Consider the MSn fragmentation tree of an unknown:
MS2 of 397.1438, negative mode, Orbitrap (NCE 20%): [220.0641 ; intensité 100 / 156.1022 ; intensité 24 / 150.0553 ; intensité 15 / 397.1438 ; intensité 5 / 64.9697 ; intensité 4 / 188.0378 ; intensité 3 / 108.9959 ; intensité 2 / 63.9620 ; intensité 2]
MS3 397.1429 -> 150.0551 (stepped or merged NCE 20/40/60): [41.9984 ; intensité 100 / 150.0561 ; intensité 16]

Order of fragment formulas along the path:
C18H25N2O6S- -(C10H17NO4S)-> C8H8NO2-
Adduct: [M-H]-
Formula: C18H26N2O6S
Smiles: CCOC(=O)C1CCN(S(=O)(=O)CCNC(=O)c2ccc(OC)cc2)CC1
